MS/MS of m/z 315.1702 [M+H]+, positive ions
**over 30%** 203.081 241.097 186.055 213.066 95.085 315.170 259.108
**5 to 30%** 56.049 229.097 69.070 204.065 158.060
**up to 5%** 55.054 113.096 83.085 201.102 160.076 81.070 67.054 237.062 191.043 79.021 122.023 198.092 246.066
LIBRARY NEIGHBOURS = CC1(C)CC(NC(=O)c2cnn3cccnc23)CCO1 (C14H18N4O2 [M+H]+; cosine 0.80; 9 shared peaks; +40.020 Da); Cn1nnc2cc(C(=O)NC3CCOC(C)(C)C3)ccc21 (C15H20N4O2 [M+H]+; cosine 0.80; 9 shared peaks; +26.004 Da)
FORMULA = C18H22N2O3
SMILES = c1ccc2c(c1)c(C(=O)NC1CCOC(C)(C)C1)cc(=O)n2C
INSTRUMENT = Orbitrap ID-X
COLLISION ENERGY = NCE 30%
